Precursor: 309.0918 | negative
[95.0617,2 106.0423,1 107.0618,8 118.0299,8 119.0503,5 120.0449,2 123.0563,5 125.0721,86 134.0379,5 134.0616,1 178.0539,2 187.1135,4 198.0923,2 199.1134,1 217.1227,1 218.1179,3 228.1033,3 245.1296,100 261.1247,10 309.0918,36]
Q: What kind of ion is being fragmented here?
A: [M-H]-
Q: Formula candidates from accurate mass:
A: C14H18N2O4S (+1.1 ppm), C9H19ClN6O2S (+3.9 ppm), C12H15FN6OS (-6.9 ppm), C16H16F2O4 (-8.3 ppm); 56 CHNOPSFCl formulas within 10 ppm
Q: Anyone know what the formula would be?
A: C14H18N2O4S
Q: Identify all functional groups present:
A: sulfonamide; benzene ring
Q: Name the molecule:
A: 1-(1,2-benzoxazol-3-yl)-N-(oxepan-4-yl)methanesulfonamide
Q: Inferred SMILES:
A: O=S(=O)(Cc1noc2ccccc12)NC1CCCOCC1
Q: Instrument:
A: Bruker timsTOF Pro 2
Q: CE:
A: 20 eV
Q: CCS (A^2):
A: 168.2
